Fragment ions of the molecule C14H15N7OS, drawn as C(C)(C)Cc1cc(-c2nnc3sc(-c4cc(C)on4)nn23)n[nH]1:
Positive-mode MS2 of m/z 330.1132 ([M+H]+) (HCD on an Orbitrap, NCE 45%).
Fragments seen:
54.034 (8), 94.040 (10), 107.048 (13), 123.043 (8), 126.001 (84), 150.103 (78), 287.059 (15), 330.113 (100)
